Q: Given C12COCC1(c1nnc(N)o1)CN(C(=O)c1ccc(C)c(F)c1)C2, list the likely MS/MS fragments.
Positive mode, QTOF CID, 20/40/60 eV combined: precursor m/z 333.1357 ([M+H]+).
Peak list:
(137.0410, 100%); (109.0457, 45%); (333.1358, 42%); (83.0298, 7%); (290.1301, 7%)
Collision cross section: 176.2
